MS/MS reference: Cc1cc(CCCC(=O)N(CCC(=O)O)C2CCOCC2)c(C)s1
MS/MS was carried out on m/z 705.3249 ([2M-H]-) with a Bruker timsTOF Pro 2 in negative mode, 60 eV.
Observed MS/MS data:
HIGH, 30-100%: 280.138 [C15H22NO2S-] 172.098 [C8H14NO3-] | MID, 5-30%: 352.157 [C18H26NO4S-] | LOW, 0-5%: 153.073 [C9H13S-] 142.089 [C7H12NO2-] 112.078 [C6H10NO-]
